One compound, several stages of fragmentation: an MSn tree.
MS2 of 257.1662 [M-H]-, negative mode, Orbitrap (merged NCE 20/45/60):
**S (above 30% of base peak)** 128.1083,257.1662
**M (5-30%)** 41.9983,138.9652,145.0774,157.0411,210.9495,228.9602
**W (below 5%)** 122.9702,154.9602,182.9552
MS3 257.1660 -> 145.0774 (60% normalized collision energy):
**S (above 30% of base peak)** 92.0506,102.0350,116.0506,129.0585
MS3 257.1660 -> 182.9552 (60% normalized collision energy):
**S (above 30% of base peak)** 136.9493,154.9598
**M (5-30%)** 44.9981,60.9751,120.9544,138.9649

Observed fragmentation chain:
C16H21N2O- -(C7H12O)-> C9H9N2-
{"formula": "C16H22N2O", "smiles": "Cc1[nH]c2ccccc2c1NC(=O)CCC(C)(C)C"}
